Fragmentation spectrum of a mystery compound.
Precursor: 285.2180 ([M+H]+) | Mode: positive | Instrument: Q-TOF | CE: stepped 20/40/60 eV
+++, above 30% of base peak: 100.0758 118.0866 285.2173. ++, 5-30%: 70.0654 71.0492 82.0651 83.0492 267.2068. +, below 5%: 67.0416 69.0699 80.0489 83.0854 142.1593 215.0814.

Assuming [M+H]+, subtracting the adduct gives 285.2180 - 1.0073 = 284.2107 Da for the neutral.
4 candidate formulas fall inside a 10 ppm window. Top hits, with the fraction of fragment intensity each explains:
C15H28N2O3 +2.6 ppm, 99%
C13H25FN6 -6.2 ppm, 17%
C15H28F4 -7.0 ppm, 0%
C8H25FN8O2 +8.0 ppm, 43%
C8H25FN8O2 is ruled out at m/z 142.1593, a fragment that C15H28N2O3 explains as C9H20N+.
Of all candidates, C15H28N2O3 explains the product ions best (+2.6 ppm, RDBE 3).
The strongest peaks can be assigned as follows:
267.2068 C15H27N2O2+, loss of water (H2O)
118.0866 C5H12NO2+, loss of C10H17NO
100.0758 C5H10NO+, loss of C10H19NO2
83.0492 C5H7O+, loss of C10H22N2O2
82.0651 C5H8N+, loss of C10H21NO3
71.0492 C4H7O+, loss of C11H22N2O2
70.0654 C4H8N+, loss of C11H21NO3
We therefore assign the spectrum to CC1(CNC(=O)NCC2(O)CCOC2)CCCCCC1, a compound of formula C15H28N2O3.
